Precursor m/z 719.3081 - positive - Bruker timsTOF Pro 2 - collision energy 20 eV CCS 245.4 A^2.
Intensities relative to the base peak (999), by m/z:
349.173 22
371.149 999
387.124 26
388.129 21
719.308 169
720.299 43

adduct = [2M+Na]+
neutral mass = 348.1586
formula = C20H20N4O2
